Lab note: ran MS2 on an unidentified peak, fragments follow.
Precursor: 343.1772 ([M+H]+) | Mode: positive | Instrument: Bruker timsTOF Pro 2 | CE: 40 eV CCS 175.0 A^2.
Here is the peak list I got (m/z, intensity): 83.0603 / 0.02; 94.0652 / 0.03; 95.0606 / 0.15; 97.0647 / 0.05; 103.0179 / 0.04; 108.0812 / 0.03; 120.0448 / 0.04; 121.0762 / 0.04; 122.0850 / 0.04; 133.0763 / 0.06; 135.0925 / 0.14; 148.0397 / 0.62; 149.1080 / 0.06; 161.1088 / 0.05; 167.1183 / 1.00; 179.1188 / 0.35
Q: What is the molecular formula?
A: C18H22N4O3
Q: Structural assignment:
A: Cn1nccc1C1OCCCC1CNC(=O)c1ccc(C(N)=O)cc1
